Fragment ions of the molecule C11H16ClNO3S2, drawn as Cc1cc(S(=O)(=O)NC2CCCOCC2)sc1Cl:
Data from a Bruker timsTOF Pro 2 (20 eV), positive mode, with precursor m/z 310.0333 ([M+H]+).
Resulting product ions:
strong (>30%): 81.071 [C6H9+] 99.081 [C6H11O+]
medium (5-30%): 79.055 [C6H7+] 194.936
weak (<5%): 150.023 [C4H8NO3S+] 282.003 [C9H13ClNO3S2+]
